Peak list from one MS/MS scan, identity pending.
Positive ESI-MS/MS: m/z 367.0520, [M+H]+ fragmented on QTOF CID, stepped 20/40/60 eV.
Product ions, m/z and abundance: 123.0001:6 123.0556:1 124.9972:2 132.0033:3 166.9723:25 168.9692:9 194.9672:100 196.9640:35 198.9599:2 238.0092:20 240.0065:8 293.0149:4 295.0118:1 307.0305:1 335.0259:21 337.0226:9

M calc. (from [M+H]+): 367.0520 - 1.0073 = 366.0447 Da
We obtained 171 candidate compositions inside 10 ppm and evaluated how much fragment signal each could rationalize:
C12H16FN2O6PS -1.0 ppm, 85%
C16H15ClN2O4S +1.7 ppm, 94%
C15H15N2O5PS +2.2 ppm, 94%
C14H17ClF2N2OS2 +2.3 ppm, 93%
On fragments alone C16H15ClN2O4S and C15H15N2O5PS are a draw. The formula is C16H15ClN2O4S (+1.7 ppm, RDBE 10).
Can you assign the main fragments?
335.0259 C15H12ClN2O3S+, loss of methanol (CH4O)
293.0149 C13H10ClN2O2S+, loss of C3H6O2
238.0092 C11H9ClNOS+, loss of C5H7NO3
194.9672 C9H4ClOS+, loss of C7H12N2O3
166.9723 C8H4ClS+, loss of C8H12N2O4
132.0033 C8H4S+, loss of C8H12ClN2O4
Which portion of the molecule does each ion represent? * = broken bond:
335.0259 *C(=O)CC1C(=O)NCCN1C(=O)c1sc2ccccc2c1Cl
293.0149 *C1C(=O)NCCN1C(=O)c1sc2ccccc2c1Cl
238.0092 *CCN(*)C(=O)c1sc2ccccc2c1Cl
194.9672 *C(=O)c1sc2ccccc2c1Cl
The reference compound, COC(=O)CC1C(=O)NCCN1C(=O)c1sc2ccccc2c1Cl, has the formula C16H15ClN2O4S.
